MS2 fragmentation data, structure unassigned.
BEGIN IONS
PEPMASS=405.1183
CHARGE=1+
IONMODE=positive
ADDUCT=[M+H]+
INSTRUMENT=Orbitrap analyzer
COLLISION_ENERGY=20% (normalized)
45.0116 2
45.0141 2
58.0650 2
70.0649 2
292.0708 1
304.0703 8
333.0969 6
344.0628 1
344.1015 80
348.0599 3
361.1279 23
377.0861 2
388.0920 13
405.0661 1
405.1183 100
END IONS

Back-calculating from [M+H]+, 405.1183 - 1.0073 yields a neutral mass of 404.1110 Da.
Candidates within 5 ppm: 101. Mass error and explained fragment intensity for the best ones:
C12H21ClF3N6O2P +1.5 ppm, 91%
C15H27Cl2FN2O3S +1.7 ppm, 87%
C21H19ClF2N2O2 +1.8 ppm, 91%
C19H15F3N4O3 +3.5 ppm, 95%
Formula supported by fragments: C19H15F3N4O3, +3.5 ppm, RDBE 13.
Diagnostic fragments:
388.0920 C19H13F3N3O3+, loss of ammonia (H3N)
361.1279 C18H16F3N4O+, loss of carbon dioxide (CO2)
348.0599 C16H9F3N3O3+, loss of C3H7N
344.1015 C18H13F3N3O+, loss of CH3NO2
333.0969 C16H12F3N4O+, loss of C3H4O2
304.0703 C15H9F3N3O+, loss of C4H7NO2
Matched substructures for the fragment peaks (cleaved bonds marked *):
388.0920 *C1CCN(c2nc3c(cc2F)c(=O)c(C(=O)O)cn3-c2ccc(F)cc2F)C1
361.1279 *c1cn(-c2ccc(F)cc2F)c2nc(N3CCC(N)C3)c(F)cc2c1=O
344.1015 *c1cn(-c2ccc(F)cc2F)c2nc(N3CCC(*)C3)c(F)cc2c1=O
The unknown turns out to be Tosufloxacin; its formula is C19H15F3N4O3 and its SMILES is O=C(O)c1cn(-c2ccc(F)cc2F)c2nc(N3CCC(N)C3)c(F)cc2c1=O.
Class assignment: Diazanaphthalenes / Naphthyridines
